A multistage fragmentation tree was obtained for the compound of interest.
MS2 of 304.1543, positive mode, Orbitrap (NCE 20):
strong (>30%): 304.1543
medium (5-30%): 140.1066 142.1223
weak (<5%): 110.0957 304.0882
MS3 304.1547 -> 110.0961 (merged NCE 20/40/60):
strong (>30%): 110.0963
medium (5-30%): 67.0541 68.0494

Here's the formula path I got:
C17H22NO4+ -(C10H10O4)-> C7H12N+
ADDUCT: [M+H]+
FORMULA: C17H21NO4
SMILES: COC1CC2CCC(C1)N2C(=O)Cc1ccc2c(c1)OCO2
